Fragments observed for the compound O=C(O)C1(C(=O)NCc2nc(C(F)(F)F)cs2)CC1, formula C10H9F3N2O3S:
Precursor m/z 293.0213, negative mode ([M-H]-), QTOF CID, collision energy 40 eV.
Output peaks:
mzs <- c(81.976, 88.001, 131.973, 145.041, 151.979, 175.030, 186.020, 189.013, 189.028, 195.038)
intensities <- c(100, 3, 35, 3, 46, 4, 2, 6, 2, 9)
assignment <- c(NA, NA, NA, NA, "C4HF3NS-", NA, NA, "C9H5N2OS-", NA, NA)
Ion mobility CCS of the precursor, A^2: 161.5
